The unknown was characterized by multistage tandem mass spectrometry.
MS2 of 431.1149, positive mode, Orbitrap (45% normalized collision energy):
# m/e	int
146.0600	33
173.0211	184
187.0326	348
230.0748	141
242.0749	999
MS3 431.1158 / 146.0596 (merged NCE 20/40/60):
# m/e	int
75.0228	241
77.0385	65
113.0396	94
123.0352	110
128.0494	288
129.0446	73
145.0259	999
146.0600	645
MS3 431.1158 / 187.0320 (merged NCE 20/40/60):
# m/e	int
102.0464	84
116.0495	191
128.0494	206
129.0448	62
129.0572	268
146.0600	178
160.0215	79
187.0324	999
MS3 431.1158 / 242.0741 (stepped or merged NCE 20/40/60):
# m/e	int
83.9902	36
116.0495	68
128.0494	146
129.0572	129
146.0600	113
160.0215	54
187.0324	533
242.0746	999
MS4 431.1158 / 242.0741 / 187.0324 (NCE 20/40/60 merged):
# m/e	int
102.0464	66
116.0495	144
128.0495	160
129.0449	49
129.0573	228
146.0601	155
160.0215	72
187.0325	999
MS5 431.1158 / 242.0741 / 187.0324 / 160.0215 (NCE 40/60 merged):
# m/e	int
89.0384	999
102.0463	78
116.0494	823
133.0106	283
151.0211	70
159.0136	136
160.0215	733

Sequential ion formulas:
C21H18F3N4OS+, minus C8H6F3NO gives C13H12N3S+, minus C3H5N gives C10H7N2S+, minus CHN gives C9H6NS+
1. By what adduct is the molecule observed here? [M+H]+
2. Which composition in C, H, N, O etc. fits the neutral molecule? C21H17F3N4OS
3. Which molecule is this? N-({2-ETHYL-6-PHENYLIMIDAZO[2,1-B][1,3,4]THIADIAZOL-5-YL}METHYL)-4-(TRIFLUOROMETHYL)BENZAMIDE
4. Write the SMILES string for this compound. CCc1nn2c(CNC(=O)c3ccc(C(F)(F)F)cc3)c(-c3ccccc3)nc2s1
